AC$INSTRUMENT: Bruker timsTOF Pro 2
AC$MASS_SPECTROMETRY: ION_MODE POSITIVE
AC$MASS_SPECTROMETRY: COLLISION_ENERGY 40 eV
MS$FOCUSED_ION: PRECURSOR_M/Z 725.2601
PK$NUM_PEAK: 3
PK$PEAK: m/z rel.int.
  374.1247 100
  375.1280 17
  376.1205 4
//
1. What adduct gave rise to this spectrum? [2M+Na]+
2. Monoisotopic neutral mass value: 351.1350
3. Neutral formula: C17H22ClN3O3
4. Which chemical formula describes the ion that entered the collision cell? C34H44Cl2N6NaO6+
